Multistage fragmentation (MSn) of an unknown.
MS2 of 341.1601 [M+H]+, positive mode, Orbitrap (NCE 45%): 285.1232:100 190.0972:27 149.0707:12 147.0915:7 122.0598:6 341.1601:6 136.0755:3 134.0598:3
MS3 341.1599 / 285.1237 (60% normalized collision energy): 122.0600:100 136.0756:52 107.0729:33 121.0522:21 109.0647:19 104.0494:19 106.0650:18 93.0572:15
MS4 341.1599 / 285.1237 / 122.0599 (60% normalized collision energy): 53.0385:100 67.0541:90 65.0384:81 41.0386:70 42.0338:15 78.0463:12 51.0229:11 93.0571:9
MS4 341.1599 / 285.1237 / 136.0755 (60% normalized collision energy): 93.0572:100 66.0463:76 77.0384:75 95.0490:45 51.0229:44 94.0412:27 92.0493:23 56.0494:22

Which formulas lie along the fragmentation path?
C18H21N4O3+, minus C2H4N2 gives C16H17N2O3+, minus C9H9NO2 gives C7H8NO+
C18H21N4O3+, minus C2H4N2 gives C16H17N2O3+, minus C8H7NO2 gives C8H10NO+
What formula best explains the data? C18H20N4O3
Structure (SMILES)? Cc1cc(-c2nnc(C)o2)c(C)n1CC(=O)Nc1ccc(OC)cc1
